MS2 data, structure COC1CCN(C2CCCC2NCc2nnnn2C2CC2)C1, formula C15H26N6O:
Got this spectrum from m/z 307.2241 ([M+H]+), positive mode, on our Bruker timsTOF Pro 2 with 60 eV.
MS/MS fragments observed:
80.050 25.4; 96.082 40.9; 98.097 68.3; 108.082 69.6; 134.097 25.3; 136.113 100.0; 140.108 34.3; 168.139 35.1
CCS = 171.2
